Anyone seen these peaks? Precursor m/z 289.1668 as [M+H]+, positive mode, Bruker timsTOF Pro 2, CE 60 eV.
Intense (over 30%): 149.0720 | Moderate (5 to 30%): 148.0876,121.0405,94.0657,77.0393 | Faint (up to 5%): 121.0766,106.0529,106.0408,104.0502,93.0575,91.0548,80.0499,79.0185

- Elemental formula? C15H20N4O2
- Any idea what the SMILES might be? c12c(n[nH]c1C(=O)N1CCN(C3CC3)C(=O)C1)CCCC2
